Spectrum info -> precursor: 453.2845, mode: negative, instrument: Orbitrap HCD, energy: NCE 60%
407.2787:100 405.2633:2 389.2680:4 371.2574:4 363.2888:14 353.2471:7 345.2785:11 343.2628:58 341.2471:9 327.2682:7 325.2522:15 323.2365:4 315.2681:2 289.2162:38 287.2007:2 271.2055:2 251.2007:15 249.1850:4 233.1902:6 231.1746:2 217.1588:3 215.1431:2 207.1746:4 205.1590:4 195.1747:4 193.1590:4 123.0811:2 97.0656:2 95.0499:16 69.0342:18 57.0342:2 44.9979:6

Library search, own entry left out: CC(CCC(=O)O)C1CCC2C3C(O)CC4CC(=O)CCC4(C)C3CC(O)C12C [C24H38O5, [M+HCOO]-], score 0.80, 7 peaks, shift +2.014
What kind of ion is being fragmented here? [M+HCOO]-
Which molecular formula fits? C24H40O5
Main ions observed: 407.2787 C24H39O5-, 343.2628 C23H35O2-, 289.2162 C19H29O2-
Predicted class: Lipids and lipid-like molecules > Steroids and steroid derivatives > Bile acids, alcohols and derivatives
Connectivity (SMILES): CC(CCC(=O)O)C1CCC2C3C(O)CC4CC(O)CCC4(C)C3CC(O)C12C
Annotated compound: cholic acid
Which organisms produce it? Homo sapiens, Caenorhabditis elegans
